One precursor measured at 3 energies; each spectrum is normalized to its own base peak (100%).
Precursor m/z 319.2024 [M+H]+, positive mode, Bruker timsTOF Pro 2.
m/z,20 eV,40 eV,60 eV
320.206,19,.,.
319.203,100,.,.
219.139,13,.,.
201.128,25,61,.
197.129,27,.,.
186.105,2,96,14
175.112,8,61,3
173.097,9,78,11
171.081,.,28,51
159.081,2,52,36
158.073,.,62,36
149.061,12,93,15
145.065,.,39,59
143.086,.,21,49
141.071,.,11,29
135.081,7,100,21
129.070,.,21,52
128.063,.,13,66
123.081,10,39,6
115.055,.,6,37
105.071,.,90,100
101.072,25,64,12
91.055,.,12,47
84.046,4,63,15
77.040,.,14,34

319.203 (C18H27N2O3+) rules the low-energy spectrum, and 105.071 (C8H9+) rules the high-energy one.
{"fragments": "219.139 C14H19O2+, 201.128 C14H17O+, 197.129 C10H17N2O2+, 186.105 C13H14O+, 175.112 C12H15O+, 173.097 C12H13O+, 171.081 C12H11O+, 159.081 C11H11O+", "formula": "C18H26N2O3", "smiles": "C1CC(CNC(=O)N2CCC2)(c2cc(C)ccc2OC)CCO1"}
